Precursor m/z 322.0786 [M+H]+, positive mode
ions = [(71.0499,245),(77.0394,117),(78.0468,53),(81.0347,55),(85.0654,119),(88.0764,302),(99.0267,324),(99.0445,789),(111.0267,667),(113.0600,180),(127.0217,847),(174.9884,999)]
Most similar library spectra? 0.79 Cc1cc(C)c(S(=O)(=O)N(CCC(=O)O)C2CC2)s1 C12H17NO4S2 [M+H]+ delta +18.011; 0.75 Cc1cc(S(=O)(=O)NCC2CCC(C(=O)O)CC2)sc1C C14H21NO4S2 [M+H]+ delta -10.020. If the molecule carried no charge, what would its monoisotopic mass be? 321.0705. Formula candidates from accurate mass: C18H9F2N3O (-0.1 ppm), C12H19NO5S2 (+2.7 ppm), C13H9F6N3 (+3.9 ppm); 73 CHNOPSFCl formulas within 10 ppm. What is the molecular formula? C12H19NO5S2. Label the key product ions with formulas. 174.9884 C6H7O2S2+, 111.0267 C6H7S+, 99.0445 C5H7O2+. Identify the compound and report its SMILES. COCC(C)(CC(=O)O)NS(=O)(=O)c1sc(C)cc1C. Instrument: Bruker timsTOF Pro 2. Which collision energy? 40 eV. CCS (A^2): 165.0.
